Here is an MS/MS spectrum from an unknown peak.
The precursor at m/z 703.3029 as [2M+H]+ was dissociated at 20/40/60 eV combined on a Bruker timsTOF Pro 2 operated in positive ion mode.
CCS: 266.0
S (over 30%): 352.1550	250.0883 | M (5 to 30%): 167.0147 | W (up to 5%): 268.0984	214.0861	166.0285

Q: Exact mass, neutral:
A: 351.1482
Q: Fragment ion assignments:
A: 352.1550 C18H23FNO5+
Q: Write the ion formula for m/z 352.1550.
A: C18H23FNO5+
Q: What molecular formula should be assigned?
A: C18H22FNO5
Q: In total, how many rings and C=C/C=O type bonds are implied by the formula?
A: 8
Q: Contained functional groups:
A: carboxylic acid, amide, benzene ring, piperidine, aryl fluoride
Q: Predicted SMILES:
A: O(CC1CCOC1)C1CCN(C(=O)c2ccc(C(=O)O)cc2F)CC1
